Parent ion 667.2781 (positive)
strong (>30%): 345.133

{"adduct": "[2M+Na]+", "formula": "C15H19FN4O3", "precursor_ion": "C30H38F2N8NaO6+", "instrument": "Bruker timsTOF Pro 2", "collision_energy": "20/40/60 eV combined", "ccs": "246.6"}
